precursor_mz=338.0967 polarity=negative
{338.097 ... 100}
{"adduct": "[M-H]-", "formula": "C18H17N3O2S", "smiles": "CC(=O)Nc1cccc(Oc2nc(C)nc3sc4c(c23)CCC4)c1", "instrument": "Orbitrap ID-X", "collision_energy": "NCE 20%"}
